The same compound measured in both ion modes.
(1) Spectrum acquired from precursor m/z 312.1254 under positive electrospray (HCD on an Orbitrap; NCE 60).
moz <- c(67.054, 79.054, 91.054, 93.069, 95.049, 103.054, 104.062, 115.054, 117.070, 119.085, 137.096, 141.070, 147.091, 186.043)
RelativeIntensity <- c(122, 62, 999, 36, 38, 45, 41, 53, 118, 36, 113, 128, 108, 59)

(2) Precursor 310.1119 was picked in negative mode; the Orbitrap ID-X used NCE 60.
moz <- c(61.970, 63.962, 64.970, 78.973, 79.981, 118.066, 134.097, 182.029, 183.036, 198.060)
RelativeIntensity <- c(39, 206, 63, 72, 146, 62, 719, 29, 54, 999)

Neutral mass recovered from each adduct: 311.1181 from 312.1254 as [M+H]+, 311.1192 from 310.1119 as [M-H]-.
Q: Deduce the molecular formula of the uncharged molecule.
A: C15H21NO4S
Q: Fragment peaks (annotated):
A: from the [M+H]+ precursor, 117.070 C9H9+, 103.054 C8H7+, 91.054 C7H7+, 79.054 C6H7+, 67.054 C5H7+
Q: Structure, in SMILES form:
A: CC(C)c1ccc(S(=O)(=O)NC2CCC(C(=O)O)C2)cc1
